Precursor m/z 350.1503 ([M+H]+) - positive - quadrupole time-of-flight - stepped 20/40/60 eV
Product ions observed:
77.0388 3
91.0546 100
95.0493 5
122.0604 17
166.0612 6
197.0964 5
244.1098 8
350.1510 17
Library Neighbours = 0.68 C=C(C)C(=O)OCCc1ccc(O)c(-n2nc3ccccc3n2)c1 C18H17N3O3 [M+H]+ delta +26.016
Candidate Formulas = C13H19N9OS (-0.9 ppm), C20H19N3O3 (+1.1 ppm), C12H23F4N3O2S (-4.8 ppm); 65 CHNOPSFCl formulas within 10 ppm
Formula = C20H19N3O3
Diagnostic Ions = 91.0546 = benzyl/tropylium, 77.0388 = phenyl
Groups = amide; benzene ring
Name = N-{[4-(benzyloxy)phenyl]methyl}-1-methyl-6-oxo-1,6-dihydropyridazine-3-carboxamide
Smiles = C(=O)(NCc1ccc(OCc2ccccc2)cc1)c1ccc(=O)n(C)n1
